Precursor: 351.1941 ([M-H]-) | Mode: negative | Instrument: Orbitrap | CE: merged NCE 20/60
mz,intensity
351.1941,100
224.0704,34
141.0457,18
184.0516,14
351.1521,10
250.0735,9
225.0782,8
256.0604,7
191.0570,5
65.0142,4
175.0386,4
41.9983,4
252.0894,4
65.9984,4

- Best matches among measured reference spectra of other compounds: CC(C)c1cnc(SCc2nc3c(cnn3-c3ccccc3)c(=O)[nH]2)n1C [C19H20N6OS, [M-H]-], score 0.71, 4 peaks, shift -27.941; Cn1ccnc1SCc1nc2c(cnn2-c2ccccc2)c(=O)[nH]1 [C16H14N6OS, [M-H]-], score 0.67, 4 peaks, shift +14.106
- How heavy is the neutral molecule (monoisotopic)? 352.2012
- Molecular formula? C19H24N6O
- Elemental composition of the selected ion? C19H23N6O-
- Can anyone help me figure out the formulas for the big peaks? 252.0894 C13H10N5O-; 250.0735 C13H8N5O-; 225.0782 C12H9N4O-; 224.0704 C12H8N4O-; 41.9983 CNO-
- Structure, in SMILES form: CCN1CCN(Cc2nc3c(cnn3-c3ccccc3)c(=O)[nH]2)CC1C
